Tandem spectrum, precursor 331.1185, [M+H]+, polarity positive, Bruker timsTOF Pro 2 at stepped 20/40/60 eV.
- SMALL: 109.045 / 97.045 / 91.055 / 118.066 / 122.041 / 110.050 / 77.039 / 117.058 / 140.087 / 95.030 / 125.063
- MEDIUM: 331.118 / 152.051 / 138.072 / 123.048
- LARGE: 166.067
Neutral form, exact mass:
330.1104
Give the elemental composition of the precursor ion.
C14H15F4N4O+
Determine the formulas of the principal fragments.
166.067 C9H9FNO+; 152.051 C8H7FNO+; 138.072 C8H9FN+; 109.045 C7H6F+; 97.045 C6H6F+
What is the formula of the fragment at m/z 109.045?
C7H6F+
Loss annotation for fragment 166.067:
C5H6F3N3
Indicative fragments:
109.045 = fluorobenzyl
State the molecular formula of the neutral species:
C14H14F4N4O
Rings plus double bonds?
8
Detected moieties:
amide; aniline nitrogen; benzene ring; pyrazole; trifluoromethyl; aryl fluoride
Give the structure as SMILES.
CN(C)c1ccc(C(=O)Nc2cnn(CC(F)(F)F)c2)cc1F
Name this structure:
4-(dimethylamino)-3-fluoro-N-[1-(2,2,2-trifluoroethyl)-1H-pyrazol-4-yl]benzamide
